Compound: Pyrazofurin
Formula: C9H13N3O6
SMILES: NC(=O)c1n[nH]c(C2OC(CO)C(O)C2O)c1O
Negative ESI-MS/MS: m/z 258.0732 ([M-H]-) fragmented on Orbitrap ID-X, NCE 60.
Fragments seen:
41.9981 (100, CNO-), 79.0185 (29, C5H3O-), 70.0294 (23), 150.0304 (22, C6H4N3O2-), 67.0184 (22, C4H3O-), 98.0244 (19), 68.0137 (14, C3H2NO-), 122.0356 (13, C5H4N3O-), 123.0086 (12)
